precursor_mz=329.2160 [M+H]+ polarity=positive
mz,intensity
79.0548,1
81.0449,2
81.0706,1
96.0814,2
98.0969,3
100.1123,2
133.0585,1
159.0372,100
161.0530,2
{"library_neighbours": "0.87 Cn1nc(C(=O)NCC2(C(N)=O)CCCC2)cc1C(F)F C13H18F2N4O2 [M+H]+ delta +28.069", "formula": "C16H26F2N4O", "fragments": "159.0372 C6H5F2N2O+, 98.0969 C6H12N+", "smiles": "CC(C)CN1CCCC(CNC(=O)c2cc(C(F)F)n(C)n2)C1", "instrument": "Bruker timsTOF Pro 2", "collision_energy": "60 eV", "ccs": "185.1"}
